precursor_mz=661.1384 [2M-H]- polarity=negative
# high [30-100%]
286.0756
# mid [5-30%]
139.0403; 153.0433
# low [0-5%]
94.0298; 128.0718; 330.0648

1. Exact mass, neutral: 331.0726
2. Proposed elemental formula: C13H17NO7S
3. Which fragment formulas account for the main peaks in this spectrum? 286.0756 C12H16NO5S-; 139.0403 C7H7O3-
4. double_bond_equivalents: 6
5. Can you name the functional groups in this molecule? carboxylic acid; ester; methoxy; sulfonamide; piperidine; furan
6. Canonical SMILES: COC(=O)c1cc(S(=O)(=O)N2CCCC(C(=O)O)C2)oc1C
7. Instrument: Bruker timsTOF Pro 2
8. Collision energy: 60 eV
9. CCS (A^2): 230.9
